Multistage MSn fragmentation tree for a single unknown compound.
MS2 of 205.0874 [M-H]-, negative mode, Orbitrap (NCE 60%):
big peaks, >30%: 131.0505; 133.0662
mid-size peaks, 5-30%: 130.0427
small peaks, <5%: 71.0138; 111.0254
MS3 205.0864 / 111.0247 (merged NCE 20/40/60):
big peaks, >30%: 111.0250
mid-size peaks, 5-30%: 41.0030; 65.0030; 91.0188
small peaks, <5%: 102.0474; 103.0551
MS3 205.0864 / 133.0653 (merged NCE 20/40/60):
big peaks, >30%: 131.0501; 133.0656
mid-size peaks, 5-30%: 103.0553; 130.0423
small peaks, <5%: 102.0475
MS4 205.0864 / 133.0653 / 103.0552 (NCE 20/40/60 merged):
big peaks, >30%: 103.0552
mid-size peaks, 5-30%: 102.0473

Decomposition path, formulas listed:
C12H13O3-, minus C3H10O3 gives C9H3-
C12H13O3-, minus C3H4O2 gives C9H9O-, minus CH2O gives C8H7-
FORMULA	C12H14O3
SMILES	CC(Oc1ccc2c(c1)CCC2)C(=O)O
NAME	2-(2,3-dihydro-1H-inden-5-yloxy)propanoic acid
